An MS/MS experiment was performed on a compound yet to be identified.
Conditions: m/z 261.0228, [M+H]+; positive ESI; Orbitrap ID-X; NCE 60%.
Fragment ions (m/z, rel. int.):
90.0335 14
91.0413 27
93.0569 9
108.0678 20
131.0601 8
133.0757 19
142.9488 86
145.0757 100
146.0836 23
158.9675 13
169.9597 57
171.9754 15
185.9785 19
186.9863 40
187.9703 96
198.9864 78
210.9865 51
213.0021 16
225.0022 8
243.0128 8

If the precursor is [M+H]+, then M = 261.0228 - 1.0073 = 260.0155 Da.
The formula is C9H13BrN2O2 (-2.0 ppm, RDBE 4).
Main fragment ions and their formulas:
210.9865 C8H8BrN2+, loss of CH6O2
198.9864 C7H8BrN2+, loss of C2H6O2
186.9863 C6H8BrN2+, loss of C3H6O2
169.9597 C6H5BrN+, loss of C3H9NO2
145.0757 C9H9N2+, loss of BrH5O2
Candidate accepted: c1(C)nc(NC(CO)CO)ccc1Br, C9H13BrN2O2.
